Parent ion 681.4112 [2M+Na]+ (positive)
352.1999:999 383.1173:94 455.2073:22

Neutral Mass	329.2103
Formula	C19H27N3O2
Smiles	CC(=O)N1CCCN(C(=O)NC(c2ccccc2)C2CCC2)CC1
Instrument	Bruker timsTOF Pro 2
Collision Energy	stepped 20/40/60 eV
Ccs	255.9
